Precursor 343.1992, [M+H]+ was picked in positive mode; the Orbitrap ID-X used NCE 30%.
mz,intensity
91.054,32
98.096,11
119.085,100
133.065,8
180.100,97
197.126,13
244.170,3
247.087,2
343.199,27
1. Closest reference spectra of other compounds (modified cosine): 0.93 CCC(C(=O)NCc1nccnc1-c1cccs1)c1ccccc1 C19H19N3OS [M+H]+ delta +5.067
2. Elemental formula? C18H25F3N2O
3. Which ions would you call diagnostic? 91.054 = benzyl/tropylium
4. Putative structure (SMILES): CCC(C(=O)NCC1CCN(CC(F)(F)F)CC1)c1ccccc1
